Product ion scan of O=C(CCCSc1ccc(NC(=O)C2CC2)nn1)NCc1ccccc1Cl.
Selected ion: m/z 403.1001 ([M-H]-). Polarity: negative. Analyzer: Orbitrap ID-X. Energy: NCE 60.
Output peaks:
MID-SIZE PEAKS (5-30%): 95.0245,108.9859 [C4HN2S-],109.0401,141.0121,162.0665,164.0167,193.0306
BIG PEAKS (above 30% of base peak): 96.9985 [C4H3NS-],116.0169,126.0124,167.0276 [C9H8ClO-],194.0384 [C10H9ClNO-]
